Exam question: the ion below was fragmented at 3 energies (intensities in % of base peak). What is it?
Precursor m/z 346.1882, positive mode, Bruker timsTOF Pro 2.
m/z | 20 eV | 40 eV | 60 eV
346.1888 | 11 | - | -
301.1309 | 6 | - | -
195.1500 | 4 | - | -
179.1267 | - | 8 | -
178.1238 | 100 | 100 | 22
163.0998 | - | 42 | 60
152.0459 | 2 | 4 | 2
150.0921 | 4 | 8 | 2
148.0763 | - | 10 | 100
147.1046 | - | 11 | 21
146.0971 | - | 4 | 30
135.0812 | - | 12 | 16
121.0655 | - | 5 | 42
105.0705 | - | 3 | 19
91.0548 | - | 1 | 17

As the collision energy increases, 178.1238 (C11H16NO+) gives way to 148.0763 (C9H10NO+) as the dominant ion.
Which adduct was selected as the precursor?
[M+H]+
Determine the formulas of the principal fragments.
178.1238 C11H16NO+; 148.0763 C9H10NO+; 147.1046 C10H13N+; 146.0971 C10H12N+; 135.0812 C9H11O+; 121.0655 C8H9O+; 105.0705 C8H9+; 91.0548 C7H7+
Give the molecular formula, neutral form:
C17H23N5O3
Compound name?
3-[2-(dimethylamino)-1-(4-methoxyphenyl)ethyl]-1-(4-methoxypyrimidin-5-yl)urea
Resolved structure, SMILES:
COc1ccc(C(CN(C)C)NC(=O)Nc2cncnc2OC)cc1
